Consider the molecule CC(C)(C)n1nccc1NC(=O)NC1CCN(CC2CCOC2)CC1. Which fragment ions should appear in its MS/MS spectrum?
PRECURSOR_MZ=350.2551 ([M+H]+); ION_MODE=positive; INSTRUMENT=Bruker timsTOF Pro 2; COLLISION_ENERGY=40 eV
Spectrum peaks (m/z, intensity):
m/z=84.056 intensity=185 label=C3H6N3+
m/z=98.097 intensity=466 label=C6H12N+
m/z=110.035 intensity=550 label=C4H4N3O+
m/z=125.071 intensity=42 label=C6H9N2O+
m/z=139.087 intensity=260 label=C7H11N2O+
m/z=140.118 intensity=28 label=C7H14N3+
m/z=168.138 intensity=62 label=C10H18NO+
m/z=185.165 intensity=80 label=C10H21N2O+
m/z=211.144 intensity=1000 label=C11H19N2O2+
m/z=294.193 intensity=27 label=C14H24N5O2+
